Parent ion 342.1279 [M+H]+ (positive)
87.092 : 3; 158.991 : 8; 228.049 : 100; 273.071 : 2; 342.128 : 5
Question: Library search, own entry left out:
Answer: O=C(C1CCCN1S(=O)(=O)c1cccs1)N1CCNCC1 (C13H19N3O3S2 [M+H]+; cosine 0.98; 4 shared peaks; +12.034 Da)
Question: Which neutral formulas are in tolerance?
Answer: C14H22ClF2NO4 (+0.2 ppm), C15H20FN3O3S (-0.9 ppm), C10H21ClFN7OS (+1.6 ppm); 32 CHNOPSFCl formulas within 5 ppm
Question: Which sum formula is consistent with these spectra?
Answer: C15H20FN3O3S
Question: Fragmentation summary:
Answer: 228.049 C10H11FNO2S+; 158.991 C6H4FO2S+; 87.092 C4H11N2+
Question: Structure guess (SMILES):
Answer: O=C(C1CCCN1S(=O)(=O)c1ccccc1F)N1CCNCC1
Question: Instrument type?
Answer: Orbitrap ID-X
Question: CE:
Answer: 30% (normalized)
